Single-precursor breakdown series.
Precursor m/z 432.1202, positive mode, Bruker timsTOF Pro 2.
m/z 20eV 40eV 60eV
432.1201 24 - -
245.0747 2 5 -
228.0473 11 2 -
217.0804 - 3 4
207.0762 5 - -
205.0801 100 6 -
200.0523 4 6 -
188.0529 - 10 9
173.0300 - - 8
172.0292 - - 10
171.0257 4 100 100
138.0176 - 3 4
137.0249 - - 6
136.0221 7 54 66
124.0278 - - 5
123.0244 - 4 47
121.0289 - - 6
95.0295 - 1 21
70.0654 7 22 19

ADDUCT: [M+H]+
FRAGMENTS: 228.0473 C13H10NOS+, 188.0529 C11H10NS+, 171.0257 C8H5F2O2+, 136.0221 C7H6NS+, 123.0244 C7H4FO+, 95.0295 C6H4F+, 70.0654 C4H8N+
FORMULA: C21H19F2N3O3S
SMILES: O=C(NCC(=O)N1CCCC1c1nc2ccccc2s1)c1ccccc1OC(F)F
NAME: N-{2-[2-(1,3-benzothiazol-2-yl)pyrrolidin-1-yl]-2-oxoethyl}-2-(difluoromethoxy)benzamide
